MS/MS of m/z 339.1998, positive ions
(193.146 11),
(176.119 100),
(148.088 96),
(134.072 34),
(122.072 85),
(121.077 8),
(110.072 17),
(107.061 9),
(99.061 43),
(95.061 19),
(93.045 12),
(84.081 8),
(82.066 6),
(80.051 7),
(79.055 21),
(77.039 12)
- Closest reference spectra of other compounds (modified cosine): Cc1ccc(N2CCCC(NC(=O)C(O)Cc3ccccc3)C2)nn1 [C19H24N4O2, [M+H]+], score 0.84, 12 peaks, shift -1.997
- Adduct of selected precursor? [M+H]+
- Anyone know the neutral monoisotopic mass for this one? 338.1918
- Give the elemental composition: C17H24F2N4O
- Formula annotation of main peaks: 122.072 C6H8N3+; 110.072 C5H8N3+; 99.061 C6H8F+
- Are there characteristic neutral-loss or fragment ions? 84.081 = tetrahydropyridinium (piperidine type)
- Molecular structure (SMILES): Cc1ccc(N2CCCC(NC(=O)C3CCCC(F)(F)C3)C2)nn1
- Instrument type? Bruker timsTOF Pro 2
- Collision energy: 60 eV
- CCS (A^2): 176.2
